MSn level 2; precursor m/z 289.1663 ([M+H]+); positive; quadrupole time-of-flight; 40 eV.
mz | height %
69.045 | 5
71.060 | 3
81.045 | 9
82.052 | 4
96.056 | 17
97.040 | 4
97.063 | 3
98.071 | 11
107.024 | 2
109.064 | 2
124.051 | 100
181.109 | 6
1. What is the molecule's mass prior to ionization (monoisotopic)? 288.1586
2. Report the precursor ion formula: C15H21N4O2+
3. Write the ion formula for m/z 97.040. C4H5N2O+
4. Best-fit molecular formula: C15H20N4O2
5. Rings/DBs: 8
6. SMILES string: Cc1cccc(OC(C)CNC(=O)Nc2cnn(C)c2)c1
